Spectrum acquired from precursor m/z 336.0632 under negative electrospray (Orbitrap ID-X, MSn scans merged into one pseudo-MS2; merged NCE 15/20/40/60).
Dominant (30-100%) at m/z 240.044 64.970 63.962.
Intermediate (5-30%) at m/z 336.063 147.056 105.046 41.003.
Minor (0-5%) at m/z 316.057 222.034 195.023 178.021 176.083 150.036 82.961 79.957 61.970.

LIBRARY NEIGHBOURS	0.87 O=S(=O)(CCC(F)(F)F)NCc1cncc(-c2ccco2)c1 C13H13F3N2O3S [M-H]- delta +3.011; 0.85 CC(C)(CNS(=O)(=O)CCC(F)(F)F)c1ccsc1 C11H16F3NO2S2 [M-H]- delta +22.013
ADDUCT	[M-H]-
FORMULA	C12H14F3N3O3S
PRECURSOR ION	C12H13F3N3O3S-
NEUTRAL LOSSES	FH (hydrogen fluoride) to 316.057
GROUPS	sulfonamide, furan, pyrazole, trifluoromethyl
SMILES	Cn1nccc1-c1ccc(CNS(=O)(=O)CCC(F)(F)F)o1
